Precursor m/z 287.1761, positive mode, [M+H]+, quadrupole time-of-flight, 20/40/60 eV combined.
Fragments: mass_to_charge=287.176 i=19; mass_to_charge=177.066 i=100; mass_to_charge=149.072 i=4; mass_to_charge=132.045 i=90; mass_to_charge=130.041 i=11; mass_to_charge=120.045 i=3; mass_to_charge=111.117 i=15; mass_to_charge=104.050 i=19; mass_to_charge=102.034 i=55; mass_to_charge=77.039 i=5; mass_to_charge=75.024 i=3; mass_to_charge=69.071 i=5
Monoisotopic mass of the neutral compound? 286.1681. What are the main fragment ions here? 177.066 C9H9N2O2+; 132.045 C8H6NO+; 102.034 C7H4N+. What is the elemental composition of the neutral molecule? C17H22N2O2. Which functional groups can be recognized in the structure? amide; nitrile; benzene ring; long alkyl chain. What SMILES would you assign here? N#Cc1cccc(OCC(=O)NC2CCCCCCC2)c1.
